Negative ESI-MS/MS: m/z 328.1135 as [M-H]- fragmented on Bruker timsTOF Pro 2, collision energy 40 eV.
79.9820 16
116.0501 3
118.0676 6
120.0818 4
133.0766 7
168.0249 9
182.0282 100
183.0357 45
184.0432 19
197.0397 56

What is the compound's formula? C17H19N3O2S. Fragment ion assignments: 184.0432 C8H10NO2S-; 183.0357 C8H9NO2S-; 182.0282 C8H8NO2S-. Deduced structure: CC(c1cccc(S(N)(=O)=O)c1)N(C)Cc1ccccc1C#N.
